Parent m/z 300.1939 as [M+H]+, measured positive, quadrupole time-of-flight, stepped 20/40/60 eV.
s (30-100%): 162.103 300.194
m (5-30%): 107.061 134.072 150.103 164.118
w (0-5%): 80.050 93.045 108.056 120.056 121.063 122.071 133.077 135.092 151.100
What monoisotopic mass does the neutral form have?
299.1858
Proposed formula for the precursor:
C15H22N7+
Can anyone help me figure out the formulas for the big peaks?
162.103 C9H12N3+; 150.103 C8H12N3+; 134.072 C7H8N3+
Any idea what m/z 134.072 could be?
C7H8N3+
Fragment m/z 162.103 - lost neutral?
C6H10N4
Chemical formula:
C15H21N7
Unsaturation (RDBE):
9
Annotated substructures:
secondary amine, aniline nitrogen, pyrrolidine, pyrimidine
Structure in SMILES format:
c1nc2n(n1)CC(NCc1cnc(N3CCCC3)nc1)CC2
